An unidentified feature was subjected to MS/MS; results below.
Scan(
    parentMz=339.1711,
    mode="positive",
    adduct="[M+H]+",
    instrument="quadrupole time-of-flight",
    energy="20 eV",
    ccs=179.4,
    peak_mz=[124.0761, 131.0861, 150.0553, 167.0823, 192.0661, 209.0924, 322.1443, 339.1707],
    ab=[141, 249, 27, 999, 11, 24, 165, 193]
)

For [M+H]+ the neutral molecule weighs 339.1711 - 1.0073 = 338.1638.
With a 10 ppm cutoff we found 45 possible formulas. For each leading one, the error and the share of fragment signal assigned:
C13H22N8OS +0.3 ppm, 98%
C17H23FN2O4 -1.1 ppm, 100%
C20H22N2O3 +2.3 ppm, 100%
C15H23ClN6O +4.8 ppm, 99%
Candidate C20H22N2O3 preferred (+2.3 ppm, RDBE 11); candidates such as C17H23FN2O4 achieve the same coverage only with more heteroatom kinds.
Proposed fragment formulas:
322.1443 C20H20NO3+, loss of ammonia (H3N)
167.0823 C8H11N2O2+, loss of C12H12O
131.0861 C10H11+, loss of C10H12N2O3
124.0761 C7H10NO+, loss of C13H13NO2
Explained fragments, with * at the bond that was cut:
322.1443 *C(=O)c1ccc(OC)c(NC(=O)CC2CCCc3ccccc32)c1
167.0823 *Nc1cc(C(N)=O)ccc1OC
131.0861 *C1CCCc2ccccc21
124.0761 *Nc1cc(*)ccc1OC
Structure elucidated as COc1ccc(C(N)=O)cc1NC(=O)CC1CCCc2ccccc21; its formula is C20H22N2O3.
